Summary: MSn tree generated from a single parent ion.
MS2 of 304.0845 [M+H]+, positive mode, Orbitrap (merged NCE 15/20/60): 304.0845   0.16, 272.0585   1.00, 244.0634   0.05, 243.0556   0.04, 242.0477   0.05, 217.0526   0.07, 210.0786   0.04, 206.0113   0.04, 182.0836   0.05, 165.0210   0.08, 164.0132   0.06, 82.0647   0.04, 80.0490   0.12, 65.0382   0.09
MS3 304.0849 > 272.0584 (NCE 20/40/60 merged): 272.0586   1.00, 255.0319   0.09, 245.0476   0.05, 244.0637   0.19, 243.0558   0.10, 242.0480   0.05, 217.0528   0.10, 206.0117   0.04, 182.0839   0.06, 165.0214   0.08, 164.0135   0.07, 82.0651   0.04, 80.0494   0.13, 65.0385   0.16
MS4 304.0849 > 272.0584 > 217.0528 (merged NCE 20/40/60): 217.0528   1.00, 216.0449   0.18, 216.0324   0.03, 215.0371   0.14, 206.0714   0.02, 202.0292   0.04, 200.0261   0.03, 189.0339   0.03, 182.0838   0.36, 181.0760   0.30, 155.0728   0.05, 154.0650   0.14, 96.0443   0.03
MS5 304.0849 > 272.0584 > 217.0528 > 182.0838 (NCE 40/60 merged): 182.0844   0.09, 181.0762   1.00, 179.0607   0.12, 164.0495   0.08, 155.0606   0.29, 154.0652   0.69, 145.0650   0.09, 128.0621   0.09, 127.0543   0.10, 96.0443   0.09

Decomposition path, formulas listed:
C15H15ClN3O2+ -(CH4O)-> C14H11ClN3O+ -(C2HNO)-> C12H10ClN2+ -(Cl)-> C12H10N2+
{"formula": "C15H14ClN3O2", "smiles": "COC(CNc1ncnc2ccc(Cl)cc12)c1ccco1"}
